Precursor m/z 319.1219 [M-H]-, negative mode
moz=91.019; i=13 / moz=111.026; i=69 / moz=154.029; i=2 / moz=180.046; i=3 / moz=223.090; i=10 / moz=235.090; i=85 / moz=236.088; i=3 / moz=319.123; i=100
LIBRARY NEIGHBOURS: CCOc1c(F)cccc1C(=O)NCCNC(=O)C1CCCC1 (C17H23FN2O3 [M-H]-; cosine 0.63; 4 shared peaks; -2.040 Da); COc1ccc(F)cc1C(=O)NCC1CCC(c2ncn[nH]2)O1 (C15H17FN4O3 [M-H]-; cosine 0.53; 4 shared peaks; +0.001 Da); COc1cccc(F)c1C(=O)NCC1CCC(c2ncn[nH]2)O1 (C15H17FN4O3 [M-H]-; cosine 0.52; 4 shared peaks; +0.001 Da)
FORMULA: C15H17FN4O3
PRECURSOR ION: C15H16FN4O3-
FRAGMENTS: 235.090 C12H12FN2O2-, 223.090 C11H12FN2O2-, 111.026 C6H4FO-, 91.019 C6H3O-
GROUPS: amide, phenol, tertiary amine, benzene ring, piperazine, aryl fluoride
SMILES: Cc1noc(CN2CCN(C(=O)c3c(O)cccc3F)CC2)n1
INSTRUMENT: Bruker timsTOF Pro 2
COLLISION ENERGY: 20/40/60 eV combined
CCS: 178.7
